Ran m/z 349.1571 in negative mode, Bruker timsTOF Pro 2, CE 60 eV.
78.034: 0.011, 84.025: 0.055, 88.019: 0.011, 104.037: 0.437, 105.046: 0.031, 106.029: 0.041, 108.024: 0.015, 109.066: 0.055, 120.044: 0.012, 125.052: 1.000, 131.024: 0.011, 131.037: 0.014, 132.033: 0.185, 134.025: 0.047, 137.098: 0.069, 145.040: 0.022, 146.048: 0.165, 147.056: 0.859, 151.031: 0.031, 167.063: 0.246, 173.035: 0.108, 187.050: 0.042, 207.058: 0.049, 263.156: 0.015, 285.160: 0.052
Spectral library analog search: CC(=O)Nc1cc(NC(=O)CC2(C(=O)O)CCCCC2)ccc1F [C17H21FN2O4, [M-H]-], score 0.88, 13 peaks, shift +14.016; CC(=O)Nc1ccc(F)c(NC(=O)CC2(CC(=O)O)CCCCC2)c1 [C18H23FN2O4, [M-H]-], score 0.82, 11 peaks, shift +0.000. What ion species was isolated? [M-H]-. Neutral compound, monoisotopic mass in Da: 350.1642. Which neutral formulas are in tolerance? C18H23FN2O4 (+0.5 ppm), C13H27ClN6OS (-3.4 ppm), C15H23N6O2P (+6.8 ppm), C18H23F5O (-7.2 ppm), C21H25ClF2 (+8.8 ppm); 54 CHNOPSFCl formulas within 10 ppm. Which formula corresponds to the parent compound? C18H23FN2O4. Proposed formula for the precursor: C18H22FN2O4-. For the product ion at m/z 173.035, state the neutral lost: C9H17FO2. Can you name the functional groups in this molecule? carboxylic acid; amide; benzene ring; aryl fluoride. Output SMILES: CC(=O)Nc1cc(NC(=O)CC2(CC(=O)O)CCCCC2)ccc1F.
